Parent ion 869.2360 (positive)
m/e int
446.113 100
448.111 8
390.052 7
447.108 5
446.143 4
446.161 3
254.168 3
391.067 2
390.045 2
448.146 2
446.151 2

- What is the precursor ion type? [2M+Na]+
- Formula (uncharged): C19H23Cl2N5O2
- Instrument: Bruker timsTOF Pro 2
- Which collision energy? 40 eV
- CCS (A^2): 284.2
